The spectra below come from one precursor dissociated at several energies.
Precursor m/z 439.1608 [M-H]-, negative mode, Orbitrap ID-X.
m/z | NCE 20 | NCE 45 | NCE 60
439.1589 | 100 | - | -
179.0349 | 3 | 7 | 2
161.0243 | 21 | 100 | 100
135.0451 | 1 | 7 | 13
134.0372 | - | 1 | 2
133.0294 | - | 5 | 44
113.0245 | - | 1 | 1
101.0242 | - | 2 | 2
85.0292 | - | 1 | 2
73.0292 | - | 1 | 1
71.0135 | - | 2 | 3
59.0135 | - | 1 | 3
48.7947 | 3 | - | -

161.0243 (C9H5O3-) becomes the base peak at high energy, while 439.1589 (C21H27O10-) holds that role at low energy.
- Determine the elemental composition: C21H28O10
- Give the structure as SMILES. O=C(C=Cc1ccc(O)c(O)c1)OC1C(OC2CCCCC2O)OC(CO)C(O)C1O
- Give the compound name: Grandidentoside
